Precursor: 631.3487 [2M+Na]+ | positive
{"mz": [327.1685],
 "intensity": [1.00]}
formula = C17H24N2O3
fragments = 327.1685 C17H24N2NaO3+
instrument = Bruker timsTOF Pro 2
collision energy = 40 eV
ccs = 235.0
